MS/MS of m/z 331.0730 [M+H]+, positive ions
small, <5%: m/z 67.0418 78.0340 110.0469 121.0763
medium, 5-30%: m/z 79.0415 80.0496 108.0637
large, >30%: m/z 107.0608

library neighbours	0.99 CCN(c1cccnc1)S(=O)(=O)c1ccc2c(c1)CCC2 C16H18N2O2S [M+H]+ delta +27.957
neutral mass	330.0650
candidate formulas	C14H13F3N2O2S (+2.2 ppm), C17H7FN6O (-2.5 ppm), C19H16ClFS (+3.6 ppm); 98 CHNOPSFCl formulas within 10 ppm
formula	C14H13F3N2O2S
rdbe	8
smiles	S(=O)(=O)(c1cccc(C(F)(F)F)c1)N(CC)c1cccnc1
instrument	Bruker timsTOF Pro 2
collision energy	60 eV
ccs	169.4
